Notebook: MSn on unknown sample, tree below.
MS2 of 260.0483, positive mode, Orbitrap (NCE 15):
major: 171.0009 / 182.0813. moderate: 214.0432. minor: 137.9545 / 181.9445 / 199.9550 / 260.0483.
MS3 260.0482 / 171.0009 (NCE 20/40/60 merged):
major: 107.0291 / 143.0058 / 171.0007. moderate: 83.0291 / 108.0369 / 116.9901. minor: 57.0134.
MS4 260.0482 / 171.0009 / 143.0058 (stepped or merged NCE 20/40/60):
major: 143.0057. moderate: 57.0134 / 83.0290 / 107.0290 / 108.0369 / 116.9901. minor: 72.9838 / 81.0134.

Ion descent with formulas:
C11H12ClFNO3+, minus C3H7NO2 gives C8H5ClFO+, minus CO gives C7H5ClF+
How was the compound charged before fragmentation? [M+H]+. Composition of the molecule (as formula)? C11H11ClFNO3. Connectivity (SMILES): Cc1cc(C(=O)NC(C)C(=O)O)c(Cl)cc1F.
